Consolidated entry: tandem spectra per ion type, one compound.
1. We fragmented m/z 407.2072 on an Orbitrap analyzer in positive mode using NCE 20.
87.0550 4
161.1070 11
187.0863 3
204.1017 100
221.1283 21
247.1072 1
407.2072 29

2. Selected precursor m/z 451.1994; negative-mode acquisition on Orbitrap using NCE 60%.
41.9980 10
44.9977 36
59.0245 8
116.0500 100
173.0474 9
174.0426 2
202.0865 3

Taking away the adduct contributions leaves 406.1999 from 407.2072 as [M+H]+; 406.2012 from 451.1994 as [M+HCOO]-.
Formula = C23H26N4O3
Fragments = from the [M+HCOO]- precursor, 202.0865 C12H12NO2-; 116.0500 C8H6N-; 59.0245 CH3N2O-; 41.9980 CNO-
Smiles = CCOc1ccc(N2CC(NC(=O)NCCn3ccc4ccccc43)CC2=O)cc1
